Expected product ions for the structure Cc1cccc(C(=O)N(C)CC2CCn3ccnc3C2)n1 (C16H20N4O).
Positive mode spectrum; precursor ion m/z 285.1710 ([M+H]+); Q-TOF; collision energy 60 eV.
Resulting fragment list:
strong (>30%): 92.050 121.077
medium (5-30%): 119.061 135.092 251.130 120.069 81.045 65.039 133.077 107.061 223.100 106.053 224.119 171.092 197.095
weak (<5%): 82.053 239.129 94.066 95.061 210.103
